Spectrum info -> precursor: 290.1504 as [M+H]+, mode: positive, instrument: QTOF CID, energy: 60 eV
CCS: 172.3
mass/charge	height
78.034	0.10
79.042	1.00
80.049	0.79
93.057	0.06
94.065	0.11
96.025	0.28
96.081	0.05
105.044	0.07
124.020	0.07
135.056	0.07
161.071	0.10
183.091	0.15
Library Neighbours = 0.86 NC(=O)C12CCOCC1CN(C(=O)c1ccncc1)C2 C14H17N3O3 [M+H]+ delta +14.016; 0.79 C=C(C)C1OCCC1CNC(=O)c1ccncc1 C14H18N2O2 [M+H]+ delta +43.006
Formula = C15H19N3O3
Fragments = 183.091 C12H11N2+; 161.071 C9H9N2O+; 135.056 C7H7N2O+; 105.044 C6H5N2+; 94.065 C6H8N+; 80.049 C5H6N+; 79.042 C5H5N+; 78.034 C5H4N+
Groups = amide, pyridine, pyrrolidine
Name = (3aR,7aR)-N-methyl-2-(pyridine-4-carbonyl)-octahydropyrano[3,4-c]pyrrole-7a-carboxamide
Smiles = CNC(=O)C12CCOCC1CN(C(=O)c1ccncc1)C2
